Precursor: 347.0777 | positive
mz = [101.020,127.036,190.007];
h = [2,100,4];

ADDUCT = [M+H]+
CANDIDATE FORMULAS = C10H17ClF6N2S (-0.3 ppm), C16H12F2N4OS (+1.3 ppm), C13H19ClF3O3P (-2.4 ppm), C9H9F3N10S (+5.7 ppm); 115 CHNOPSFCl formulas within 10 ppm
FORMULA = C16H12F2N4OS
FRAGMENTS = 190.007 C8H4N3OS+, 127.036 C7H5F2+
SMILES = c1(C(=O)N(C)Cc2ccc(F)cc2F)csc(-c2cnccn2)n1
INSTRUMENT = Bruker timsTOF Pro 2
COLLISION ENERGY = 40 eV
CCS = 176.0
